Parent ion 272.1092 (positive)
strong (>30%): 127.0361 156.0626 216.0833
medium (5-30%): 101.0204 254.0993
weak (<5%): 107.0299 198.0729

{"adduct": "[M+H]+", "neutral_mass": "271.1020", "candidate_formulas": "C13H15F2NO3 (-0.3 ppm), C9H14FN7S (+1.4 ppm), C6H15F2N7OS (-2.8 ppm), C10H16F3NO4 (-4.5 ppm), C11H15ClFN5 (+7.1 ppm); 23 CHNOPSFCl formulas within 10 ppm", "formula": "C13H15F2NO3", "groups": "carboxylic acid; amide; benzene ring; aryl fluoride", "smiles": "CCC(=O)N(CCC(=O)O)Cc1cccc(F)c1F", "name": "3-{N-[(2,3-difluorophenyl)methyl]propanamido}propanoic acid", "instrument": "Bruker timsTOF Pro 2", "collision_energy": "20/40/60 eV combined", "ccs": "153.8"}
